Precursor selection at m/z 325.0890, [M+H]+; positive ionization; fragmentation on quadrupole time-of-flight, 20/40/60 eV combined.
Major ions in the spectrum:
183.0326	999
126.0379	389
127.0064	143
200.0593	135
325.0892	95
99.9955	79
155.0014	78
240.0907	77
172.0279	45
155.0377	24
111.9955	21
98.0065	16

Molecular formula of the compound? C14H17ClN4OS. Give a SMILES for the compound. c1csc(C(C)(C)NC(=O)c2cnc(NCC)c(Cl)c2)n1. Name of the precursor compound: 5-chloro-6-(ethylamino)-N-[2-(1,3-thiazol-2-yl)propan-2-yl]pyridine-3-carboxamide.
